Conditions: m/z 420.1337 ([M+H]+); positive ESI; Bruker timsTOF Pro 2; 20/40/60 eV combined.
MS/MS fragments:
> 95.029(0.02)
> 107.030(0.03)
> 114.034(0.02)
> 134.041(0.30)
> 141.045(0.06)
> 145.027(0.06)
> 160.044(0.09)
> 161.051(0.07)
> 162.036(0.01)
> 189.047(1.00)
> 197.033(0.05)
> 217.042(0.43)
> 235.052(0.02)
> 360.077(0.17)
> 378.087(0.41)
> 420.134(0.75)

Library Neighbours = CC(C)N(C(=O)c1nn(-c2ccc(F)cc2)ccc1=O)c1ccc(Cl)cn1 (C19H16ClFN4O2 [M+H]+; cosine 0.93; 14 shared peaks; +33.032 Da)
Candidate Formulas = C21H17F4N3O2 (+1.8 ppm), C12H23ClF5N3O5 (+4.3 ppm), C13H27FN3O7PS (-6.5 ppm); 187 CHNOPSFCl formulas within 10 ppm
Formula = C21H17F4N3O2
Fragments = 378.087 C18H12F4N3O2+; 360.077 C18H10F4N3O+; 217.042 C11H6FN2O2+; 161.051 C9H6FN2+; 141.045 C9H5N2+
Groups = amide, benzene ring, trifluoromethyl, aryl fluoride
Smiles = CC(C)N(C(=O)c1nn(-c2ccc(F)cc2)ccc1=O)c1ccc(C(F)(F)F)cc1
